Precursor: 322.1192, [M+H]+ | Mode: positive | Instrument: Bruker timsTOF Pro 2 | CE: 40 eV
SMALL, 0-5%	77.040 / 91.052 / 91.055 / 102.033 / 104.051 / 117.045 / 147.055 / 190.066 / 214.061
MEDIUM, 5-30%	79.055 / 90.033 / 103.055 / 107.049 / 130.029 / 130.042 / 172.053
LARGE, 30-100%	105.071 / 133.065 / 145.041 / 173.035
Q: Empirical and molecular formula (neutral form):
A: C18H15N3O3
Q: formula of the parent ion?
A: C18H16N3O3+
Q: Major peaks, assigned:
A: 173.035 C9H5N2O2+, 145.041 C8H5N2O+, 133.065 C9H9O+, 130.029 C8H4NO+, 105.071 C8H9+
Q: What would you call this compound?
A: N-(3,4-dihydro-2H-1-benzopyran-3-yl)-4-oxo-3,4-dihydrophthalazine-1-carboxamide
Q: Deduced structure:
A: O=C(NC1COc2ccccc2C1)c1n[nH]c(=O)c2ccccc12
